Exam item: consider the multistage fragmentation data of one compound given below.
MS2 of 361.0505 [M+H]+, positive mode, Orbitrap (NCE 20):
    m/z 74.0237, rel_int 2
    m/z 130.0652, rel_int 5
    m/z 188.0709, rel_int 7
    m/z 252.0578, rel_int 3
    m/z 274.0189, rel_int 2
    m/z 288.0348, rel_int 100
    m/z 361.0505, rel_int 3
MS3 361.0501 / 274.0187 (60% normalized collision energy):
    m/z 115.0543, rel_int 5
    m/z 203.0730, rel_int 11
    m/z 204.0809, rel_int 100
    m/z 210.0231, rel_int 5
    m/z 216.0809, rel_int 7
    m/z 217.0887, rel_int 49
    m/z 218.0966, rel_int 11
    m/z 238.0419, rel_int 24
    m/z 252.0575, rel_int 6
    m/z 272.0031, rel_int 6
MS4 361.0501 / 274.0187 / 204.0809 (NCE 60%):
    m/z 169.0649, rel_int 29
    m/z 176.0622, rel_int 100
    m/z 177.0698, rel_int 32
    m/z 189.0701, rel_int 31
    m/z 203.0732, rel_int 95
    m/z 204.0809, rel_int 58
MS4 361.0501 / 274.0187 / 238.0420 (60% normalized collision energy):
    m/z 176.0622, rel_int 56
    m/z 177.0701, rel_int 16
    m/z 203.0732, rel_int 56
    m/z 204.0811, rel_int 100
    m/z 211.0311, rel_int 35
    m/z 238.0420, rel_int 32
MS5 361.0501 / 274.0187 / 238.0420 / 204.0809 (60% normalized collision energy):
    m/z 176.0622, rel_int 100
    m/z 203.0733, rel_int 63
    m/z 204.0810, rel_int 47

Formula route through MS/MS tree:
C18H15Cl2N2O2+, minus C3H5NO2 gives C15H10Cl2N+, minus Cl2 gives C15H10N+
C18H15Cl2N2O2+, minus C3H5NO2 gives C15H10Cl2N+, minus ClH gives C15H9ClN+
Formula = C18H14Cl2N2O2
Smiles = O=C(O)C1Cc2c([nH]c3ccccc23)C(c2ccc(Cl)cc2Cl)N1
Name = GNF-Pf-4188
